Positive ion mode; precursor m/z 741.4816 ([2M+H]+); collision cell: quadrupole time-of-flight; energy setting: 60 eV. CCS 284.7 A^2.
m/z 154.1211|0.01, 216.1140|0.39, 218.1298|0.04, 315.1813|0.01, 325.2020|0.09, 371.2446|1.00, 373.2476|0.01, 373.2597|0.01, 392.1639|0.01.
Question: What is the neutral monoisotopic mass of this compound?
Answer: 370.2369
Question: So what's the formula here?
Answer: C21H30N4O2
Question: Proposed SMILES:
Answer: CCOC1CC2(CCN(C(=O)c3cnc4c(c3)c(C(C)(C)C)nn4C)C2)C1
